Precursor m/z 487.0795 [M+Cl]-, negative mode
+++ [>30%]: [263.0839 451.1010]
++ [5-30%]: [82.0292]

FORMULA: C20H25ClN4O2S2
SMILES: CCCSc1ncc(Cl)c(C(=O)NC(CCSC)C(=O)Nc2ccc(C)cc2)n1
INSTRUMENT: Orbitrap ID-X
COLLISION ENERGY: merged NCE 15/20/60
